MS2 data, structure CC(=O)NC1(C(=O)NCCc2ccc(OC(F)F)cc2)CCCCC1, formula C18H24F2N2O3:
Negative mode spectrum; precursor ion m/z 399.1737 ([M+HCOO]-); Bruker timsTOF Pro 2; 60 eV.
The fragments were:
m/e | rel_int | ion
----- | ----- | -----
106.0431 | 252 | 
141.1033 | 884 | C7H13N2O-
157.0474 | 999 | C8H7F2O-
165.1031 | 208 | C9H13N2O-
CCS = 187.2
